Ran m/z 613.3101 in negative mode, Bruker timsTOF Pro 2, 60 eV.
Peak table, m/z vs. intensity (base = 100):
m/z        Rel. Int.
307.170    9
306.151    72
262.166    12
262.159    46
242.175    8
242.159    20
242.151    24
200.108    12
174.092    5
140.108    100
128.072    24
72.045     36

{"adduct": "[2M-H]-", "neutral_mass": "307.1584", "formula": "C17H22FNO3", "precursor_ion": "C34H43F2N2O6-", "groups": "carboxylic acid, amide, benzene ring, piperidine, aryl fluoride", "name": "1-[4-(2-fluorophenyl)-2-methylbutanoyl]piperidine-3-carboxylic acid", "smiles": "CC(CCc1ccccc1F)C(=O)N1CCCC(C(=O)O)C1"}
